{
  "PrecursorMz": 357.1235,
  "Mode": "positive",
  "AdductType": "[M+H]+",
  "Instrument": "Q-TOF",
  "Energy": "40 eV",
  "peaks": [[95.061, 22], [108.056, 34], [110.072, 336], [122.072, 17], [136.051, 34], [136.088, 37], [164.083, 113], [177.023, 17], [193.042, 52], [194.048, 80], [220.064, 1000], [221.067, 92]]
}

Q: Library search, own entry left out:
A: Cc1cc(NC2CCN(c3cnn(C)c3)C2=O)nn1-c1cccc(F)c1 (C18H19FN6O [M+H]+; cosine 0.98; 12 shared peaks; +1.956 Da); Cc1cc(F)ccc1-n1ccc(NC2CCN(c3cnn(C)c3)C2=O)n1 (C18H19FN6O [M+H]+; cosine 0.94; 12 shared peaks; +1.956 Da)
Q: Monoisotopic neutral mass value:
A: 356.1152
Q: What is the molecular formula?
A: C17H17ClN6O
Q: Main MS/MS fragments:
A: 220.064 C11H11ClN3+; 194.048 C9H9ClN3+; 110.072 C5H8N3+
Q: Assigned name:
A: 3-{[1-(2-chlorophenyl)-1H-pyrazol-3-yl]amino}-1-(1-methyl-1H-pyrazol-4-yl)pyrrolidin-2-one
Q: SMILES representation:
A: Cn1cc(N2CCC(Nc3ccn(-c4ccccc4Cl)n3)C2=O)cn1
